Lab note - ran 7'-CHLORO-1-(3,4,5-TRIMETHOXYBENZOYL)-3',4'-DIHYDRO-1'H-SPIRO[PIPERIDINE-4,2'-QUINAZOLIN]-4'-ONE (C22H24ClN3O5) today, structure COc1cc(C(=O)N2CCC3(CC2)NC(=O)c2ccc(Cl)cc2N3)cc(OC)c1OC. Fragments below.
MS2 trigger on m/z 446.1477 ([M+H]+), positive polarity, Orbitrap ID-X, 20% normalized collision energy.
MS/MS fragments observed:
mzs: [195.0650,218.0366,223.0633,235.0632,236.0473]
intensities: [62,407,34,999,42]
